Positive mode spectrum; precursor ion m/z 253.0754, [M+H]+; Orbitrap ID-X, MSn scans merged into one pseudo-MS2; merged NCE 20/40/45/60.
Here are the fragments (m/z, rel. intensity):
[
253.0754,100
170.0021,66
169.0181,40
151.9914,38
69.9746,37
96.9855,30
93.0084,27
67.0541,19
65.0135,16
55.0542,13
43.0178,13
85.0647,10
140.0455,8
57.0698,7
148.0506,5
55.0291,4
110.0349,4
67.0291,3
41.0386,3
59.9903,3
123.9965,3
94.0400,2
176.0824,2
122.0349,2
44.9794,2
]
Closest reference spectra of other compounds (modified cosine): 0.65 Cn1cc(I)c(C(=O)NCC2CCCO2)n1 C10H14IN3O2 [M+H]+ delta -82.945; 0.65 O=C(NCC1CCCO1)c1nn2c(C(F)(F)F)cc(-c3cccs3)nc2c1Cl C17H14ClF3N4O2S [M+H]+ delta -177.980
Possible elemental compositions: C10H12N4O2S (+0.1 ppm), C10H18ClO3P (-0.3 ppm), C8H6F2N8 (-0.9 ppm), C11H18Cl2O2 (-1.0 ppm), C18H8N2 (-2.5 ppm); 10 CHNOPSFCl formulas within 5 ppm
Formula: C10H12N4O2S
Write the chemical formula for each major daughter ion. 169.0181 C5H5N4OS+; 151.9914 C5H2N3OS+; 67.0541 C5H7+; 55.0542 C4H7+; 43.0178 C2H3O+
What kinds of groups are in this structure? imidazole, pyrimidine
Give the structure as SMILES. O=c1[nH]c(=S)n(CC2CCCO2)c2nc[nH]c12
